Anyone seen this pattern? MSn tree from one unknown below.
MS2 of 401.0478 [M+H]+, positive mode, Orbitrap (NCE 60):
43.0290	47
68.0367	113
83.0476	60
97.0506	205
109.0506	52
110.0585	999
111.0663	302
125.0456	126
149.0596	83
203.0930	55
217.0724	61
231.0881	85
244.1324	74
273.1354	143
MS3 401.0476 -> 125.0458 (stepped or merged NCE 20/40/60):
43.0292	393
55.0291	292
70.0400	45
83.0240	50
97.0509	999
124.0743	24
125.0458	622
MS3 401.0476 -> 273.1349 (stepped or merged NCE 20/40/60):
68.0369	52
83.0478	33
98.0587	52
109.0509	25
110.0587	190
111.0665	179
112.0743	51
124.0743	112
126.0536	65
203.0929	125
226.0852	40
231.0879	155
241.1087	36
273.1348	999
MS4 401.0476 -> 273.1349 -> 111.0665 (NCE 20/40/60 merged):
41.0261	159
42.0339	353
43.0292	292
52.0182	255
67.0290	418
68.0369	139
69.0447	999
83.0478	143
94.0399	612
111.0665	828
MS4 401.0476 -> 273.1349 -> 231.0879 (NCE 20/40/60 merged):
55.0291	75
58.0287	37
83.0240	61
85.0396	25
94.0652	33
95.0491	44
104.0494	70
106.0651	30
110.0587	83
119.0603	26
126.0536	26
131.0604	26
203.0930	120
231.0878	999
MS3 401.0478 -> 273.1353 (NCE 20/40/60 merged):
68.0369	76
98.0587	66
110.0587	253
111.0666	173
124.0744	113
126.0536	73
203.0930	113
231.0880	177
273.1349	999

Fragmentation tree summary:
C14H18IN4O2+ -(C10H13IO)-> C4H5N4O+
C14H18IN4O2+ -(HI)-> C14H17N4O2+ -(C10H10O2)-> C4H7N4+
C14H18IN4O2+ -(HI)-> C14H17N4O2+ -(C3H6)-> C11H11N4O2+
1. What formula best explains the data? C14H17IN4O2
2. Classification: Organooxygen compounds / Ethers
3. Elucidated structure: COc1cc(C(C)C)c(Oc2cnc(N)nc2N)cc1I
